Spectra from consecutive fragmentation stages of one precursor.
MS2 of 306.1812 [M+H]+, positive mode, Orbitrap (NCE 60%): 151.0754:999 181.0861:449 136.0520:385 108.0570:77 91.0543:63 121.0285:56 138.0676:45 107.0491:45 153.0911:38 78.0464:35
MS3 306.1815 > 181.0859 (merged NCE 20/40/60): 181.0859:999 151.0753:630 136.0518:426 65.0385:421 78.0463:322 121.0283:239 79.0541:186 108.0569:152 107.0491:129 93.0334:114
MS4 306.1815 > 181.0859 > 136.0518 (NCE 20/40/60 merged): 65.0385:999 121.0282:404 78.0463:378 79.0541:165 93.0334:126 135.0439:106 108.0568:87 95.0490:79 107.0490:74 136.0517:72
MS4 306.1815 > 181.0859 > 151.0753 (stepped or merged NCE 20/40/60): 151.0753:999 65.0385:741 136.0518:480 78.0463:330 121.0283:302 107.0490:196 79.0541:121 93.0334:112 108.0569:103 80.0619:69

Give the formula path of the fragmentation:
C16H24N3O3+ -(C6H11N3)-> C10H13O3+ -(C2H5O)-> C8H8O2+
C16H24N3O3+ -(C6H11N3)-> C10H13O3+ -(CH2O)-> C9H11O2+
1. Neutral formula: C16H23N3O3
2. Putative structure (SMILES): N(CCCn1ccnc1)Cc1cc(OC)c(OC)cc1OC
